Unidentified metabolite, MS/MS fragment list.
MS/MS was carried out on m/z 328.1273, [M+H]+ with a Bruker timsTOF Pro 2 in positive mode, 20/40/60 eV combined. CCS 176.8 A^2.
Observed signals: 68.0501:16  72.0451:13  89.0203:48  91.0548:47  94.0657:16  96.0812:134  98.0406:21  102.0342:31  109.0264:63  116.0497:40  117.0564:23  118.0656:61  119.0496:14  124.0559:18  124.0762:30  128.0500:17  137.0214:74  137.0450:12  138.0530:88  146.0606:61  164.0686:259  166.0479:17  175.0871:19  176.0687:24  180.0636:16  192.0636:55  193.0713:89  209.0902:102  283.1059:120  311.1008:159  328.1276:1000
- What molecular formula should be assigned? C15H16F3N3O2
- In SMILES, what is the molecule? N#Cc1cccc(OCCN2CC(C(N)=O)C(C(F)(F)F)C2)c1
